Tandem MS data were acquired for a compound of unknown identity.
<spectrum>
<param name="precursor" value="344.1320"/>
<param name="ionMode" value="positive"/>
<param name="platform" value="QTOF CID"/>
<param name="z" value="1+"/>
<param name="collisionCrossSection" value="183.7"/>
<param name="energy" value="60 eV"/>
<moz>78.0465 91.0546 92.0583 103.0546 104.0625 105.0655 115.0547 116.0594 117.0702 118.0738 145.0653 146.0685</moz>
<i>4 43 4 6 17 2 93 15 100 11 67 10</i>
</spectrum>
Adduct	[M+H]+
Formula	C19H21NO3S
Smiles	CS(=O)(=O)CC(NC(=O)c1ccc2c(c1)CCC2)c1ccccc1
